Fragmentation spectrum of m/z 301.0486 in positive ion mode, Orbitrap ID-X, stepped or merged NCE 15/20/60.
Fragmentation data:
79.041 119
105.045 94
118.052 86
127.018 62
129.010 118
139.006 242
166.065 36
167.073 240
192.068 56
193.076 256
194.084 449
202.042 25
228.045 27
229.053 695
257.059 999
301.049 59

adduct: [M+H]+
formula: C14H9ClN4O2
smiles: O=C(O)c1nnn(-c2ccc(Cl)cc2)c1-c1ccncc1
